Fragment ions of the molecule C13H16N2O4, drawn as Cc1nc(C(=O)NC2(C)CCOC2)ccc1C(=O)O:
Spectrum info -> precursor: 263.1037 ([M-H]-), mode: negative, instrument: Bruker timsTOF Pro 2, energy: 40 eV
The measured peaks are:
BEGIN PEAKS
• 72.0463; 3
• 90.0348; 4
• 92.0508; 100
• 117.0460; 14
• 135.0568; 12
• 159.0931; 2
• 189.1024; 8
• 219.1143; 21
END PEAKS
Ion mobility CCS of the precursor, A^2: 170.1
